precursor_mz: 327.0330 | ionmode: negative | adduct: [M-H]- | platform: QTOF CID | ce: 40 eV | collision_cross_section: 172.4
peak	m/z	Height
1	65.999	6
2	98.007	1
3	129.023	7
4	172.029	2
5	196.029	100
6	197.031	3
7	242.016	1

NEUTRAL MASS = 328.0397
FORMULA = C12H13ClN4O3S
FRAGMENTS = 129.023 C5H6ClN2-
SMILES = Cc1c(Cl)c(C(=O)NCCc2nc(C(=O)O)cs2)nn1C
NAME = 2-{2-[(4-chloro-1,5-dimethyl-1H-pyrazol-3-yl)formamido]ethyl}-1,3-thiazole-4-carboxylic acid
